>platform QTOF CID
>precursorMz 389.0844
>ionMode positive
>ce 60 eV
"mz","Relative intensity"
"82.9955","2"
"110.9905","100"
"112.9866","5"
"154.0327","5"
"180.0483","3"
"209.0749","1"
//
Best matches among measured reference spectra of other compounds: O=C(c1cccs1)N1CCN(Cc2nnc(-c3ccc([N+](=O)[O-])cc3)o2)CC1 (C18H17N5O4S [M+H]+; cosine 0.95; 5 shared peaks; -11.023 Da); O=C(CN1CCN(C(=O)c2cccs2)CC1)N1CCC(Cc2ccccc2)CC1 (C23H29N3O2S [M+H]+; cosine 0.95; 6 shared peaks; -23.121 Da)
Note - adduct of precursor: [M+H]+
Determine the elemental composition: C18H17ClN4O2S
Key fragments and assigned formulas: 154.0327 C7H8NOS+; 110.9905 C5H3OS+
Rings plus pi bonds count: 12
Compound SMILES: O=C(c1cccs1)N1CCN(Cc2nnc(-c3ccccc3Cl)o2)CC1
